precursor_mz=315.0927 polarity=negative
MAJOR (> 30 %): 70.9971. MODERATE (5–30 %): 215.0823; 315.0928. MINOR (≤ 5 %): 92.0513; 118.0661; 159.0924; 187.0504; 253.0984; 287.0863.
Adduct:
[M-H]-
Neutral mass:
316.0994
Possible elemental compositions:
C15H16N4O2S (+1.8 ppm), C10H20O11 (-1.9 ppm), C12H15ClF2N6 (-4.8 ppm); 61 CHNOPSFCl formulas within 10 ppm
What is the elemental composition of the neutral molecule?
C15H16N4O2S
Precursor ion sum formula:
C15H15N4O2S-
Report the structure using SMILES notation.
c1cccc(N2CCCC(NC(=O)c3snnc3C)C2=O)c1
MS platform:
Bruker timsTOF Pro 2
Which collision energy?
20/40/60 eV combined
Collision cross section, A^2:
175.8
